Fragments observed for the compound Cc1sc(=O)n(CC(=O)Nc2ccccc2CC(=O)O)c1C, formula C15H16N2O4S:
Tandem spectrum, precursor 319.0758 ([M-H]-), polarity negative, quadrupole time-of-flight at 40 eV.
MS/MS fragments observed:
mz = [128.0178, 108.0461, 140.0177, 130.0664, 85.0114, 106.0661, 168.0123, 114.0387, 106.0294, 142.0330, 129.0578, 82.0298, 69.9885]
y = [100, 49, 32, 18, 17, 17, 7, 6, 5, 4, 3, 3, 2]
